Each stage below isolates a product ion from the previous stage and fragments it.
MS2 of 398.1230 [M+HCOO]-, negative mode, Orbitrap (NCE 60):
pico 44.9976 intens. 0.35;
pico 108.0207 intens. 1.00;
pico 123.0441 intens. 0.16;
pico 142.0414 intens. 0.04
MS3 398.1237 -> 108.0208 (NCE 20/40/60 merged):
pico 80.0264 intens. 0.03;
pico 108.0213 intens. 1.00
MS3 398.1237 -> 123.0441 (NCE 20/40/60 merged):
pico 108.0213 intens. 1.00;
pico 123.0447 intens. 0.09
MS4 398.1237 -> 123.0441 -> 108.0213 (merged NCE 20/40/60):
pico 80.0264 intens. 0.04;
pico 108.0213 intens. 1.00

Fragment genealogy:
C21H20NO7- -(C15H16NO5)-> C6H4O2-
1. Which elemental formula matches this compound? C20H19NO5
2. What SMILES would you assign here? COC(=O)c1ccc(C(=O)NCC#CCOc2ccccc2OC)cc1
